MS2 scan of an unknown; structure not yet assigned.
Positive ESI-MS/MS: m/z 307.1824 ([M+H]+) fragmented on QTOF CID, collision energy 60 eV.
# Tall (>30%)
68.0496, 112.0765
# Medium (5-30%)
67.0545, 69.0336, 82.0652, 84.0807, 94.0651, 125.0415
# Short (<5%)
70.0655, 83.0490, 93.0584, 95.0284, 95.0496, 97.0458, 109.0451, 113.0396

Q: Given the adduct [M+H]+, what is the neutral mass? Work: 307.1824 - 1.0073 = 306.1751 Da.
17 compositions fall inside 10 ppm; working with C17H23FN2O2 (+2.5 ppm; RDBE 7).
Diagnostic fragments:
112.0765 C6H10NO+, loss of C11H14FNO
84.0807 C5H10N+, loss of C12H14FNO2; tetrahydropyridinium (piperidine type)
82.0652 C5H8N+, loss of C12H16FNO2
69.0336 C4H5O+, loss of C13H19FN2O
68.0496 C4H6N+, loss of C13H18FNO2
The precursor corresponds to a C17H23FN2O2 species with structure O=C(CC1CCNC1)N1CCC(Oc2cccc(F)c2)CC1.
